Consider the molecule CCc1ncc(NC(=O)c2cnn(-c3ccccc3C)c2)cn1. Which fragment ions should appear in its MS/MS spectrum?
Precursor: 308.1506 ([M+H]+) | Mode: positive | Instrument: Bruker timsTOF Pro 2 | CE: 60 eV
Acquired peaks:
- Moderate, 5-30%: 116.0499,118.0659,156.0689 [C10H8N2+],157.0768 [C10H9N2+],159.0578
- Intense, 30-100%: 91.0548 [C7H7+],103.0549,124.0881 [C6H10N3+],130.0661,142.0549 [C9H6N2+],185.0722 [C11H9N2O+]
CCS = 184.3
